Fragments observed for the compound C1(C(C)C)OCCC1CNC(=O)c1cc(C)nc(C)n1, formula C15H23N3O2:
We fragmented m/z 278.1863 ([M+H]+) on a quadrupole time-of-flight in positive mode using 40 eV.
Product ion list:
strong (>30%): 109.076 107.061 108.068
medium (5-30%): 152.083 68.049 164.083 125.071 124.087 278.185 151.122 84.045
weak (<5%): 166.097 137.070 136.062 152.073 135.054 66.035 67.052 187.110 81.070
Collision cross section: 173.6
